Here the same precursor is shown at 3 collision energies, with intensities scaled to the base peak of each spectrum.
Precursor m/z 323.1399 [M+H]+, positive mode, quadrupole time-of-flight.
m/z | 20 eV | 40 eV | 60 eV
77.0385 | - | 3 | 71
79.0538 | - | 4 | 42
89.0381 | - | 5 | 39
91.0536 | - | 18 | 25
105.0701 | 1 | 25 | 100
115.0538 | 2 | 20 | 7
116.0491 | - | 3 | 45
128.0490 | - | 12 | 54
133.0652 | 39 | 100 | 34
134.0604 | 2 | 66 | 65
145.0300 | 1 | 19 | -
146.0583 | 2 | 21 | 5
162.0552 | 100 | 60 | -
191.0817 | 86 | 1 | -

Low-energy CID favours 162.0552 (C9H8NO2+), whereas high-energy CID favours 105.0701 (C8H9+).
fragments	191.0817 C10H11N2O2+; 162.0552 C9H8NO2+; 145.0300 C9H5O2+; 134.0604 C8H8NO+; 133.0652 C9H9O+; 128.0490 C9H6N+; 116.0491 C8H6N+; 115.0538 C9H7+
formula	C19H18N2O3
smiles	O=C1NCC(C(=O)NC2c3ccccc3CC2O)c2ccccc21
